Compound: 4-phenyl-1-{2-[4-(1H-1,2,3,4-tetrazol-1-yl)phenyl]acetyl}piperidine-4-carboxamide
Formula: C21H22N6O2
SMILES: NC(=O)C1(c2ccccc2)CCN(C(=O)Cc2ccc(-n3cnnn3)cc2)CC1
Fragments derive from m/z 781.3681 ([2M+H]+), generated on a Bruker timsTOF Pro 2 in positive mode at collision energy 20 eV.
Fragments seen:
318.148 7
318.160 22
363.182 9
391.187 100 C21H23N6O2+
Ion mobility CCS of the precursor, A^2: 273.5
